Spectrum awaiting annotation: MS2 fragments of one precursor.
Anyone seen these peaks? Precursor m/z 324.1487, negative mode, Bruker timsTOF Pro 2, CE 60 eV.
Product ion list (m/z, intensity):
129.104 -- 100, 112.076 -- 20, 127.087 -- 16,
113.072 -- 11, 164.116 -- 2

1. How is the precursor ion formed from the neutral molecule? [M-H]-
2. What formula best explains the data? C16H24ClN3O2
3. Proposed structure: C(CC)(NC(=O)NC(C)C(=O)NCCC)c1ccc(Cl)cc1
4. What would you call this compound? 2-({[1-(4-chlorophenyl)propyl]carbamoyl}amino)-N-propylpropanamide
